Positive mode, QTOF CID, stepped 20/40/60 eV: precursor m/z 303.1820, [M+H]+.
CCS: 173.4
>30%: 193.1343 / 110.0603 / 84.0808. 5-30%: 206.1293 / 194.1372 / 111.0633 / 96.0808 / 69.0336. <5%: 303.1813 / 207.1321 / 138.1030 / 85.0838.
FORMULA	C16H22N4O2
SMILES	o1c(CN2CCCCC2c2noc(C3CC3)n2)nc(C)c1C
